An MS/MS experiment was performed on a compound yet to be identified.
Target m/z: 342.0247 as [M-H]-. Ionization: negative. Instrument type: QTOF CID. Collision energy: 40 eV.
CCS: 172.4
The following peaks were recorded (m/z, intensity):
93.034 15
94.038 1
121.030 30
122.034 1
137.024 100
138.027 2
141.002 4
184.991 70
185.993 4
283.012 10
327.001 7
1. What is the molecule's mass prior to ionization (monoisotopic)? 343.0326
2. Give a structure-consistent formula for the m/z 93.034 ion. C6H5O-
3. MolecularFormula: C14H11F2NO5S
4. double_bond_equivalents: 9
5. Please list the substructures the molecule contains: carboxylic acid, methoxy, aniline nitrogen, sulfonamide, benzene ring, aryl fluoride
6. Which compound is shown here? 4-[(3,5-difluoro-4-methoxyphenyl)sulfamoyl]benzoic acid
7. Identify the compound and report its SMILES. COc1c(F)cc(NS(=O)(=O)c2ccc(C(=O)O)cc2)cc1F
